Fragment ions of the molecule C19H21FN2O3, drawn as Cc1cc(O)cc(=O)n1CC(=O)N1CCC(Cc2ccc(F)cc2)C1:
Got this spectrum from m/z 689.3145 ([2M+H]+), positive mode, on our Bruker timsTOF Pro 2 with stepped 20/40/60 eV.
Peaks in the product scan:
high (30-100%): 345.1614; 166.0502
mid (5-30%): 180.1184; 138.0544
CCS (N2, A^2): 261.7
